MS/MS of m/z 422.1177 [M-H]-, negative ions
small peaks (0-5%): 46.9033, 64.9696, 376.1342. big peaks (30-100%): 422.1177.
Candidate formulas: C22H21N3O4S (-0.7 ppm), C11H21ClF3N7O5 (+1.2 ppm), C17H22ClN7O2S (+1.3 ppm), C16H26ClF4NO3S (-2.0 ppm), C19H19F6NO3 (-4.6 ppm); 105 CHNOPSFCl formulas within 5 ppm. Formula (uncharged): C22H21N3O4S. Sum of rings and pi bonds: 14. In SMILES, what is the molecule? CCN1C(=O)c2cc(S(=O)(=O)NCc3cccc(C)c3)ccc2Oc2cccnc21. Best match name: 11-ethyl-N-(3-methylbenzyl)-10-oxo-10,11-dihydropyrido[3,2-b][1,4]benzoxazepine-8-sulfonamide. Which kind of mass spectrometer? Orbitrap ID-X. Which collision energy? 20% (normalized).
